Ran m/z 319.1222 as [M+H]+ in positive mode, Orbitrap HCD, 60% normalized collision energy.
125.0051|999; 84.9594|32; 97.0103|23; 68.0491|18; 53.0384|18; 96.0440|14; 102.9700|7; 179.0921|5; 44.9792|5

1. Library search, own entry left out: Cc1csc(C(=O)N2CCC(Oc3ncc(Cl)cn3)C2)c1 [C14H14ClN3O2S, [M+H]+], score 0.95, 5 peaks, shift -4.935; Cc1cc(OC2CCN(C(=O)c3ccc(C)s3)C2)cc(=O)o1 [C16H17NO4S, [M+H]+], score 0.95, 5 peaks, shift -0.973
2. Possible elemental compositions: C15H18N4O2S (-0.4 ppm), C15H24ClO3P (-0.7 ppm), C10H21F2N2O5P (-2.2 ppm), C10H18F4N4OS (+3.7 ppm), C13H25Cl2FO3 (-4.9 ppm); 29 CHNOPSFCl formulas within 5 ppm
3. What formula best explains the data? C15H18N4O2S
4. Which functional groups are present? amide; pyrrolidine; thiophene; pyrazole
5. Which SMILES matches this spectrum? CC(=O)Nc1cnn(C2CCN(C(=O)c3cc(C)cs3)C2)c1
